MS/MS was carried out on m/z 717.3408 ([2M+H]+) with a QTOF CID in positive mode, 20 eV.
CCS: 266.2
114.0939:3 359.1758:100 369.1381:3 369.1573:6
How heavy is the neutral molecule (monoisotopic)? 358.1675
Based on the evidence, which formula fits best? C15H26N4O4S
What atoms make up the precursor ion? C30H53N8O8S2+
Top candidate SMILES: CCn1nc(C)c(S(=O)(=O)N2CCCC2(COC)C(=O)NC)c1C
